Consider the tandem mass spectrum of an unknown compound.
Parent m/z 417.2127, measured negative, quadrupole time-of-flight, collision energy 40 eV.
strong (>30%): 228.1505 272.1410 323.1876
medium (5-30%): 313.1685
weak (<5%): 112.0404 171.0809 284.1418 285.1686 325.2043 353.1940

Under [M+HCOO]-, neutral M equals 417.2127 - 44.9982 = 372.2145 Da.
Of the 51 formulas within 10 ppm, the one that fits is C20H28N4O3 (-4.4 ppm, RDBE 9).
With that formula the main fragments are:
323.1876 C19H23N4O-, loss of C2H6O4
313.1685 C17H21N4O2-, loss of C4H8O3
272.1410 C15H18N3O2-, loss of C6H11NO3
228.1505 C14H18N3-, loss of C7H11NO5
Which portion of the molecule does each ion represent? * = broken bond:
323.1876 *C1CC(*)N(C(=O)c2cc(C3CC3)nc3c2c(C)nn3C(C)(C)C)C1
228.1505 *c1cc(C2CC2)nc2c1c(C)nn2C(C)(C)C
It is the C20H28N4O3 compound drawn as Cc1nn(C(C)(C)C)c2nc(C3CC3)cc(C(=O)N3CC(O)CC3CO)c12.
